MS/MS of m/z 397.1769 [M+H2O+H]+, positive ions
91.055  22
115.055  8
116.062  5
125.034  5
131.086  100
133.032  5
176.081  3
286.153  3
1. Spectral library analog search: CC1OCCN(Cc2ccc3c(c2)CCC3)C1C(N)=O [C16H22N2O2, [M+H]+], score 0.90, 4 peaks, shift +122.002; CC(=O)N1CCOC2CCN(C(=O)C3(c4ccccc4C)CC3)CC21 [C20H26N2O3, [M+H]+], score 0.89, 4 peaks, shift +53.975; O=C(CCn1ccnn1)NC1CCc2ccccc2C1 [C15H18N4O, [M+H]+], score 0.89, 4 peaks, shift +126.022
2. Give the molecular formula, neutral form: C22H22N2O4
3. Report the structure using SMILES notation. C(=O)(CN(Cc1ccc(C2CC2)cc1)C(=O)c1cccc2c1OC(=O)C2)NC
4. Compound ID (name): 2-{N-[(4-cyclopropylphenyl)methyl]-1-(2-oxo-2,3-dihydro-1-benzofuran-7-yl)formamido}-N-methylacetamide
5. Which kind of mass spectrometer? Bruker timsTOF Pro 2
6. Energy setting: stepped 20/40/60 eV
7. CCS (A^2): 290.5
